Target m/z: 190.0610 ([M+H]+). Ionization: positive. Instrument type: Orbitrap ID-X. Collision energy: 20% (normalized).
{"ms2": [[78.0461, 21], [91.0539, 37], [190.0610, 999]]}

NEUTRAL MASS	189.0538
CANDIDATE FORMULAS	C9H7N3O2 (-0.5 ppm), C6H11ClF3N (+2.7 ppm)
FORMULA	C9H7N3O2
SMILES	c1cc(-n2ccnn2)ccc1C(=O)O
